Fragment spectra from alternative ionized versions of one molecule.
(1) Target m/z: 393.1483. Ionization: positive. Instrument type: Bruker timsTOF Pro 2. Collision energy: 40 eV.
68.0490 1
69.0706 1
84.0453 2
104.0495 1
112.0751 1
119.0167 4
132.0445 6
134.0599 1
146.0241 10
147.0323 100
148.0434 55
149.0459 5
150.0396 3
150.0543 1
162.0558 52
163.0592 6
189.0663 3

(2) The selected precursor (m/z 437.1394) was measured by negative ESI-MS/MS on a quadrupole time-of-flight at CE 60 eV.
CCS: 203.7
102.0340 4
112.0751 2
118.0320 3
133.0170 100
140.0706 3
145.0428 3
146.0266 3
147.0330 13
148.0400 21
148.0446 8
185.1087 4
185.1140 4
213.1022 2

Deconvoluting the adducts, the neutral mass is 392.1410 from 393.1483 as [M+H]+; 392.1412 from 437.1394 as [M+HCOO]-.
Candidate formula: C19H24N2O5S. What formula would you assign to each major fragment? from the [M+HCOO]- precursor, 148.0446 C5H10NO2S-; 148.0400 C8H6NO2-; 147.0330 C8H5NO2-; 133.0170 C7H3NO2-; 102.0340 C7H4N-. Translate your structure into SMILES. COc1cc(C#N)ccc1OCC(=O)N(C1CCCC1)C1CCS(=O)(=O)C1.
